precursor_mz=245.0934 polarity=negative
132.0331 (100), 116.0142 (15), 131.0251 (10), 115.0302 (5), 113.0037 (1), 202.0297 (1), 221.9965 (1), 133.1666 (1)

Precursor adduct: [M-H]-. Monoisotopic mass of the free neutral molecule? 246.1004. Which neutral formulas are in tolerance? C13H14N2O3 (+1.0 ppm), C8H15ClN6O (+4.4 ppm), C7H15N6O2P (+5.1 ppm), C11H19O4P (-5.8 ppm), C7H16F2N2O5 (-8.3 ppm); 15 CHNOPSFCl formulas within 10 ppm. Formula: C13H14N2O3. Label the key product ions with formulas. 132.0331 C7H4N2O-; 131.0251 C7H3N2O-; 116.0142 C7H2NO-; 115.0302 C7H3N2-. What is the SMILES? O=C(Nc1cc(C#N)ccc1O)C1CCCOC1. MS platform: Bruker timsTOF Pro 2. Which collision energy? 60 eV. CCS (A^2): 158.9.
